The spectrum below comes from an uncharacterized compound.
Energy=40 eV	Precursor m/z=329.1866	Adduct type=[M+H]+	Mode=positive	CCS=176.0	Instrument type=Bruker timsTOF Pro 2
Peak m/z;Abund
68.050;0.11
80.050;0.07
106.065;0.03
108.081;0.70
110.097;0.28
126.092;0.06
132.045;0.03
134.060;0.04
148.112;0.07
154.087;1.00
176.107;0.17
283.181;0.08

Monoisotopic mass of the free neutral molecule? 328.1787
Deduce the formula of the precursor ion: C19H25N2O3+
What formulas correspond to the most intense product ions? 154.087 C8H12NO2+, 110.097 C7H12N+, 108.081 C7H10N+
Suggest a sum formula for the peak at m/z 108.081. C7H10N+
Identify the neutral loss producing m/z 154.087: C11H13NO
Composition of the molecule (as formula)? C19H24N2O3
rdbe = 9
Substructures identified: carboxylic acid, amide, tertiary amine, benzene ring, pyrrolidine
Structure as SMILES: c1ccc2c(c1)CCCCN2C(=O)C1CCC(C(=O)O)N1C1CC1
